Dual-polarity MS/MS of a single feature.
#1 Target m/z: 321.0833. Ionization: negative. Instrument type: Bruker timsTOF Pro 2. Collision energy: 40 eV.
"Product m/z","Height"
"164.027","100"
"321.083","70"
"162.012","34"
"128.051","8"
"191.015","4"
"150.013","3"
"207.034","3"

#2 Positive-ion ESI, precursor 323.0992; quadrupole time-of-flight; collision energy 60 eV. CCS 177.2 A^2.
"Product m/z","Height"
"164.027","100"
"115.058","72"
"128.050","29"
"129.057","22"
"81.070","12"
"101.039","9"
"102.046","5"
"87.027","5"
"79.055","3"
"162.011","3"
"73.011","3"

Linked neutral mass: 322.0906 from 321.0833 as [M-H]-, 322.0919 from 323.0992 as [M+H]+
Anyone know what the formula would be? C16H19ClN2OS
Major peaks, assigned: from the [M+H]+ precursor, 164.027 C9H7ClN+, 129.057 C9H7N+, 128.050 C9H6N+, 115.058 C6H11S+, 81.070 C6H9+
Canonical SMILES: C1CC(CNC(=O)Cc2c[nH]c3ccc(Cl)cc23)CCS1
